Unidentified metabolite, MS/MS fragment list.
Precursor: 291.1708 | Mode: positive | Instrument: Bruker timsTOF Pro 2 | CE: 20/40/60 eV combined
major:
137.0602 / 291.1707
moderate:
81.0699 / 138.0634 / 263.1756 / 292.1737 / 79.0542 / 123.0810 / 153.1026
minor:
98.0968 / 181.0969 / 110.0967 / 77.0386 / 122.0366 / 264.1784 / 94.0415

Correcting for [M+H]+, the parent compound comes out at 291.1708 - 1.0073 = 290.1635 Da.
14 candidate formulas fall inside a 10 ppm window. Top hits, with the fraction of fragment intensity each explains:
C9H22N8OS -0.7 ppm, 89%
C16H22N2O3 +1.7 ppm, 89%
C10H23N6O2P +5.2 ppm, 89%
C9H19FN8O2 +7.0 ppm, 89%
Equal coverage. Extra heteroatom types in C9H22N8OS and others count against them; C16H22N2O3 stands (+1.7 ppm, RDBE 7).
Fragments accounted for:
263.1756 C15H23N2O2+, loss of carbon monoxide (CO)
137.0602 C8H9O2+, loss of C8H14N2O
123.0810 C8H11O+, loss of C8H12N2O2
81.0699 C6H9+, loss of C10H14N2O3
79.0542 C6H7+, loss of C10H16N2O3
Final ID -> CCc1oc(C(=O)N2CC(=O)NC3CCCCC32)cc1C | C16H22N2O3
